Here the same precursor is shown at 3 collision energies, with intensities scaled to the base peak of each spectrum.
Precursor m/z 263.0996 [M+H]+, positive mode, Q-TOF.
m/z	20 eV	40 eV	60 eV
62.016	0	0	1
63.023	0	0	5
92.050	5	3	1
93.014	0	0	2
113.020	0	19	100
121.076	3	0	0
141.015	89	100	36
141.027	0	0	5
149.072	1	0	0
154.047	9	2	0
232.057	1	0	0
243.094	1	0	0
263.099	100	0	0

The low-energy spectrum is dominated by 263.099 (C14H13F2N2O+), the high-energy spectrum by 113.020 (C6H3F2+).
{"formula": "C14H12F2N2O", "smiles": "CN(Cc1ccccn1)C(=O)c1ccc(F)cc1F"}
